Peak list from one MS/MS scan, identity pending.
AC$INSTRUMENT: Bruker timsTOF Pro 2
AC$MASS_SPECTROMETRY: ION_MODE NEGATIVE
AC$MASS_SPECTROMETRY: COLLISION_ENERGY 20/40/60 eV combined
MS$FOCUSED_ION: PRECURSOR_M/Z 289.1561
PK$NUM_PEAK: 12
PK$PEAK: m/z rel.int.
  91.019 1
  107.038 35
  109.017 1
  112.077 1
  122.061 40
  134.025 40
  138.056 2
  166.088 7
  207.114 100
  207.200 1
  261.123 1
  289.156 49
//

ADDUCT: [M-H]-
FORMULA: C16H22N2O3
SMILES: CCN(CC(=O)Nc1cccc(OC)c1)C(=O)C1CCC1
